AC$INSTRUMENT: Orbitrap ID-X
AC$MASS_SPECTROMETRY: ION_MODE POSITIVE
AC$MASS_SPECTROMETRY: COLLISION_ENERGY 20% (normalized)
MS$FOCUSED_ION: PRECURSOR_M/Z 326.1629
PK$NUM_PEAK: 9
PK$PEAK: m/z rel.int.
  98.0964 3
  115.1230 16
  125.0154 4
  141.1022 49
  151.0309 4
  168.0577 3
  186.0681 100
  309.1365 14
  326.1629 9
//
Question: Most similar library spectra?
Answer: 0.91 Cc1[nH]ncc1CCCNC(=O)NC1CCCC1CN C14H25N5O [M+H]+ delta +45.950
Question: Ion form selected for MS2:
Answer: [M+H]+
Question: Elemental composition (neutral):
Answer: C16H24ClN3O2
Question: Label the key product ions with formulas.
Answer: 186.0681 C9H13ClNO+, 141.1022 C7H13N2O+, 115.1230 C6H15N2+
Question: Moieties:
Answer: alcohol; primary amine; urea; benzene ring; aryl chloride
Question: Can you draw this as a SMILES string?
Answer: NC1CCCC1CNC(=O)NCC(CO)c1ccc(Cl)cc1
